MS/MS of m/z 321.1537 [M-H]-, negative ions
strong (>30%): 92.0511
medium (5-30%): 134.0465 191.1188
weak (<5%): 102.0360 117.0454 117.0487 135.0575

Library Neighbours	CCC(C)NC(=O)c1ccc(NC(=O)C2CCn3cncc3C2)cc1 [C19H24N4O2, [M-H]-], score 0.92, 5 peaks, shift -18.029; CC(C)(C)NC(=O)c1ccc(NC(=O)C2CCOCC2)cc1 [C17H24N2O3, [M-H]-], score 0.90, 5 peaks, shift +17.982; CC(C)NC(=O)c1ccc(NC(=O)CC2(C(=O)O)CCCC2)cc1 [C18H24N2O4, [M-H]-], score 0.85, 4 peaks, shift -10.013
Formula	C16H20F2N4O
Precursor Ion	C16H19F2N4O-
Smiles	CC(C)(C)NC(=O)c1ccc(NCc2nccn2C(F)F)cc1
Instrument	Bruker timsTOF Pro 2
Collision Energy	60 eV
Ccs	182.7
